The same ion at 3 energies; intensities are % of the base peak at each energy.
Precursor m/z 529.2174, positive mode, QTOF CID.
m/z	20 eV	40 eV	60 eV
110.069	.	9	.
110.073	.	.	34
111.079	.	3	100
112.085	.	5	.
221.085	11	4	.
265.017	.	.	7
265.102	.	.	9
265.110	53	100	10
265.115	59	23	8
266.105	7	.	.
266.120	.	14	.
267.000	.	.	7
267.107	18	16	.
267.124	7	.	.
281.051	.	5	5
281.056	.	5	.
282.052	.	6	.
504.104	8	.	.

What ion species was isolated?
[2M+H]+
Annotate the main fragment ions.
265.110 C12H17N4OS+; 221.085 C10H13N4S+; 110.073 C5H8N3+
What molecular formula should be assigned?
C12H16N4OS
Connectivity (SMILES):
Cc1nnc(Cn2c3c(sc2=O)CCCC3)n1C
